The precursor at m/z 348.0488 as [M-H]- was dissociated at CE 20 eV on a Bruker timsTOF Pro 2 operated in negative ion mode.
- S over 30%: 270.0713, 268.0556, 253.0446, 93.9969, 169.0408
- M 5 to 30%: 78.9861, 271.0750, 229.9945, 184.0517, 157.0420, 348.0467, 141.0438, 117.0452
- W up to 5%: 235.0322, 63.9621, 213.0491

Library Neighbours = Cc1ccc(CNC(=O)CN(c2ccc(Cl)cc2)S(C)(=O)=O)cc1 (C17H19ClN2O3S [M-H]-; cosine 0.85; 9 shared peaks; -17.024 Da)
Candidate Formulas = C9H21Cl2N5OS2 (-1.1 ppm), C15H15N3O3S2 (+1.7 ppm), C10H22Cl2N3O2PS (+3.8 ppm); 107 CHNOPSFCl formulas within 10 ppm
Formula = C15H15N3O3S2
Fragments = 270.0713 C14H12N3OS-, 268.0556 C14H10N3OS-, 253.0446 C14H9N2OS-
Smiles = CS(=O)(=O)N(CC(=O)NCc1cccs1)c1cccc(C#N)c1
Name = 2-[N-(3-cyanophenyl)methanesulfonamido]-N-[(thiophen-2-yl)methyl]acetamide
